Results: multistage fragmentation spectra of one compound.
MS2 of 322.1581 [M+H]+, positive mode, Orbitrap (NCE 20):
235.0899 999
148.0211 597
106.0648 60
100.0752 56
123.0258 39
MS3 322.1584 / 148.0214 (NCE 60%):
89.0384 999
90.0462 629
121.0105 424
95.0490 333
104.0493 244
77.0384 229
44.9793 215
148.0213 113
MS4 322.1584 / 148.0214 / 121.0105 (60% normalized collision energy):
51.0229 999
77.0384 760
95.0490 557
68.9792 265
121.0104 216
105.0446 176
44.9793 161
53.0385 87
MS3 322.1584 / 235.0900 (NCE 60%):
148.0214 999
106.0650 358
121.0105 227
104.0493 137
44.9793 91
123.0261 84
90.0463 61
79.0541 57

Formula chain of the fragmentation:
C16H24N3O2S+, minus C8H18N2O2 gives C8H6NS+, minus CHN gives C7H5S+
C16H24N3O2S+, minus C4H9NO gives C12H15N2OS+
Formula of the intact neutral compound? C16H23N3O2S. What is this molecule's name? N-{[4-(morpholin-4-ylmethyl)phenyl]carbamothioyl}butanamide. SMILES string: CCCC(=O)NC(=S)Nc1ccc(CN2CCOCC2)cc1.
